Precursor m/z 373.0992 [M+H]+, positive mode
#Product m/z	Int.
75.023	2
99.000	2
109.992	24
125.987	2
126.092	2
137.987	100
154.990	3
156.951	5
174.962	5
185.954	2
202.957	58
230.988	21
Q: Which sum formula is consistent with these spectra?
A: C16H21ClN2O4S
Q: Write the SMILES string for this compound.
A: CCS(=O)(=O)c1ccc(Cl)c(C(=O)N2CC3OCCN(C)C3C2)c1
Q: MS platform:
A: Bruker timsTOF Pro 2
Q: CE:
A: 60 eV
Q: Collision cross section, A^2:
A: 189.1
